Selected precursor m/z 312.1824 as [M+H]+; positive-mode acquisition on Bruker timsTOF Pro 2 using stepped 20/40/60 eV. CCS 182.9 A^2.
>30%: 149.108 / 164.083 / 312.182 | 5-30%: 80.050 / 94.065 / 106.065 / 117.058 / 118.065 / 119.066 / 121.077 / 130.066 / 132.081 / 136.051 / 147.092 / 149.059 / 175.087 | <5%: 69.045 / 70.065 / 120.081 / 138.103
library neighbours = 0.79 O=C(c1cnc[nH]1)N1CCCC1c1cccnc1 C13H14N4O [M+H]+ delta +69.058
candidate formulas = C17H21N5O (+1.6 ppm), C14H22FN5O2 (-2.0 ppm), C13H26FNO6 (+2.3 ppm), C11H23F2N5O3 (-5.7 ppm), C16H25NO5 (+5.9 ppm); 20 CHNOPSFCl formulas within 10 ppm
formula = C17H21N5O
smiles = Cn1cc(NC(=O)N2CCCC2c2cccnc2)c(C2CC2)n1
